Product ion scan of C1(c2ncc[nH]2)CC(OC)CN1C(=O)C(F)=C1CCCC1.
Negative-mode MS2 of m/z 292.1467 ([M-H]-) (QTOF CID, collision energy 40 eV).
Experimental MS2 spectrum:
197.1061 8
134.0733 15
132.0563 35 C7H6N3-
117.0460 39 C7H5N2-
107.0614 100 C6H7N2-
106.0543 9
105.0456 44 C6H5N2-
